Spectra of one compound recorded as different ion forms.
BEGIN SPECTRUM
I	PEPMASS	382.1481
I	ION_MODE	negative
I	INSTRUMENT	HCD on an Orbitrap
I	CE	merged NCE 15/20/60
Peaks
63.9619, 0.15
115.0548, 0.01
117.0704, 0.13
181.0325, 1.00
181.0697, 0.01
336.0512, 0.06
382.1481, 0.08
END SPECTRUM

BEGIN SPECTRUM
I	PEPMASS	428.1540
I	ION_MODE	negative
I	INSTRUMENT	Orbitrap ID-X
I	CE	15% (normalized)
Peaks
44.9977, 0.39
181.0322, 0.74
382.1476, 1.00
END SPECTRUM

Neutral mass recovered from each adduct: 383.1554 from 382.1481 as [M-H]-, 383.1558 from 428.1540 as [M+HCOO]-.
Question: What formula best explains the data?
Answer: C22H25NO3S
Question: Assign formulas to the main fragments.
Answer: from the [M-H]- precursor, 181.0325 C9H9O2S-, 117.0704 C9H9-, 63.9619 O2S-
Question: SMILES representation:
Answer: Cc1cccc(C2(NC(=O)C3CCS(=O)(=O)c4ccccc43)CCCC2)c1
